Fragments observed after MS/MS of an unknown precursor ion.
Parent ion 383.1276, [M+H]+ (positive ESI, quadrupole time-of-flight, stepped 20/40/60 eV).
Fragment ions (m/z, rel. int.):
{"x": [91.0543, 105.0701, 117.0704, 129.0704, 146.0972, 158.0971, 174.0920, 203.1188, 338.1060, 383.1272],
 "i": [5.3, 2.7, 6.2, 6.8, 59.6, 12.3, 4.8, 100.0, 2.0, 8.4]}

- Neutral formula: C20H19ClN4O2
- Top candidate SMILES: NC(=O)C1(c2ccccc2)CCN(Cc2nc(-c3ccc(Cl)cc3)no2)C1
